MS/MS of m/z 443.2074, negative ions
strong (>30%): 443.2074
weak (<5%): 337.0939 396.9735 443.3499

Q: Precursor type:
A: [M-H]-
Q: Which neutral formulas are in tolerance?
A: C12H33N10O4PS (+0.5 ppm), C17H35F2N4O3PS (+2.5 ppm), C26H28N4O3 (-3.3 ppm), C13H27F3N10O4 (-5.0 ppm); 72 CHNOPSFCl formulas within 5 ppm
Q: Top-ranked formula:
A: C26H28N4O3
Q: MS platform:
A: Orbitrap ID-X
Q: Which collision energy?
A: NCE 20
